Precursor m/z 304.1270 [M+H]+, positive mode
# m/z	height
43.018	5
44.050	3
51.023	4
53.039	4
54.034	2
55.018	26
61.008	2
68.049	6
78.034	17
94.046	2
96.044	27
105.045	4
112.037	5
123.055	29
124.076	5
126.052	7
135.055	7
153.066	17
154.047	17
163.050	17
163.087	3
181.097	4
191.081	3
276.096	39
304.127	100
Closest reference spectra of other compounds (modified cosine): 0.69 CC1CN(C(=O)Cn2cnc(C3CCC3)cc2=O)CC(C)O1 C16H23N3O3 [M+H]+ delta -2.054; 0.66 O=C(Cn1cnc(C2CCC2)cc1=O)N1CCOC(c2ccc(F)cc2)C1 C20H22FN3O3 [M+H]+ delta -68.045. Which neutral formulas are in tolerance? C14H20F2NO2P (-0.8 ppm), C13H16F3N3O2 (+0.9 ppm), C8H17ClF3N7 (+3.7 ppm); 17 CHNOPSFCl formulas within 5 ppm. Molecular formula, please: C13H16F3N3O2. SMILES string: CN(CC(F)(F)F)C(=O)Cn1cnc(C2CCC2)cc1=O. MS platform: Orbitrap ID-X, MSn scans merged into one pseudo-MS2. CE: NCE 20/40/45/60 merged.
